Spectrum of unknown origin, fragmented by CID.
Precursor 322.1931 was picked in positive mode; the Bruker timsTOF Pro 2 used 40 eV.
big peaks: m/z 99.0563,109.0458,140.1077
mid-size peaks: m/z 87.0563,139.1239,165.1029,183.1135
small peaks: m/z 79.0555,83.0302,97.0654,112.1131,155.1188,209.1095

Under [M+H]+, neutral M equals 322.1931 - 1.0073 = 321.1858 Da.
Elemental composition C17H24FN3O2 (+1.8 ppm, RDBE 7), picked from 16 formulas within 10 ppm.
Diagnostic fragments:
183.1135 C9H15N2O2+, loss of C8H10FN
140.1077 C8H14NO+, loss of C9H11FN2O
139.1239 C8H15N2+, loss of C9H10FNO2
109.0458 C7H6F+, loss of C10H19N3O2; fluorobenzyl
99.0563 C4H7N2O+, loss of C13H18FNO
Each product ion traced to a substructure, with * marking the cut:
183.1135 *C(=O)NCCN1CCCCCC1=O
140.1077 *CCN1CCCCCC1=O
109.0458 *Cc1ccc(F)cc1
Record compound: 3-[(4-fluorophenyl)methyl]-3-methyl-1-[2-(2-oxoazepan-1-yl)ethyl]urea [C17H24FN3O2] CN(Cc1ccc(F)cc1)C(=O)NCCN1CCCCCC1=O
